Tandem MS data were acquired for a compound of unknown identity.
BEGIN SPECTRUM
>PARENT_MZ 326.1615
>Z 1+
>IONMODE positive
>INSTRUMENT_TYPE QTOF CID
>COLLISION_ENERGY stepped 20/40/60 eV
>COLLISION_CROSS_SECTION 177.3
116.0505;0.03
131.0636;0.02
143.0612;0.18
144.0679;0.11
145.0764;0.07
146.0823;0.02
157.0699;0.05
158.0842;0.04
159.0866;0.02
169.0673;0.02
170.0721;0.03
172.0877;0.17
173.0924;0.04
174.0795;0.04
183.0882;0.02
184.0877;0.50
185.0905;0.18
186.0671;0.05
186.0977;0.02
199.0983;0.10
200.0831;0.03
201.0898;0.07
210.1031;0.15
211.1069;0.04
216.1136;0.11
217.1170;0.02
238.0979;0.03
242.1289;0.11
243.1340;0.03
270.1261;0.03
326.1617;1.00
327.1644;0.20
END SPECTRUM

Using [M+H]+, the arithmetic 326.1615 - 1.0073 gives 325.1542 Da for M.
10 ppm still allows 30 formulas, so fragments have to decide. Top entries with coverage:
C17H19N5O2 +1.1 ppm, 86%
C9H23N7O4S +3.1 ppm, 72%
C10H24N5O5P +8.4 ppm, 58%
C15H18F3N5 +8.6 ppm, 80%
C17H19N5O2 accounts for the largest share of fragment intensity and is selected (+1.1 ppm, RDBE 11).
Sub-formulas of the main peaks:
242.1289 C14H16N3O+, loss of C3H4N2O
216.1136 C12H14N3O+, loss of C5H6N2O
210.1031 C13H12N3+, loss of C4H8N2O2
184.0877 C11H10N3+, loss of C6H10N2O2
172.0877 C10H10N3+, loss of C7H10N2O2
144.0679 C9H8N2+, loss of C8H12N3O2
143.0612 C9H7N2+, loss of C8H13N3O2
Structure: COC1CC(c2nc(C)no2)N(c2ncnc3c(C)cccc23)C1 (C17H19N5O2).
